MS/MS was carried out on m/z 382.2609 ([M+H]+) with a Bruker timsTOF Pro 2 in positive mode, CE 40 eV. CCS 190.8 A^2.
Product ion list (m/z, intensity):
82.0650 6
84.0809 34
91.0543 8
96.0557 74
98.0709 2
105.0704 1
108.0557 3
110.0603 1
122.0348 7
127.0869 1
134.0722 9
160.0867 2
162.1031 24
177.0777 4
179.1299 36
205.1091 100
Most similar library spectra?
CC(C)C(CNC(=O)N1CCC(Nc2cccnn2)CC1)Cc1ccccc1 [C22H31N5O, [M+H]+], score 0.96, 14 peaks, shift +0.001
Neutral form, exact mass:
381.2529
Formula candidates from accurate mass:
C22H31N5O (+2.0 ppm), C21H36ClN3O (-2.8 ppm), C15H36N5O4P (+8.2 ppm); 24 CHNOPSFCl formulas within 10 ppm
Determine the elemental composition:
C22H31N5O
Which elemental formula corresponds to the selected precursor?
C22H32N5O+
Can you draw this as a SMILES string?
CCCC(CCc1ccccc1)NC(=O)N1CCC(Nc2cccnn2)CC1
